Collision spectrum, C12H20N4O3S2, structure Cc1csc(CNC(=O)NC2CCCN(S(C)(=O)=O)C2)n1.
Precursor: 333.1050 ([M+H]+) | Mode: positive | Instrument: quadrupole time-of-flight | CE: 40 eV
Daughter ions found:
strong (>30%): 112.0223 [C5H6NS+]
medium (5-30%): 162.0594 [C6H12NO2S+] 155.0283 [C6H7N2OS+] 129.0489 [C5H9N2S+] 84.0814 [C5H10N+]
weak (<5%): 179.0858 [C6H15N2O2S+] 108.0120 [C2H6NO2S+]
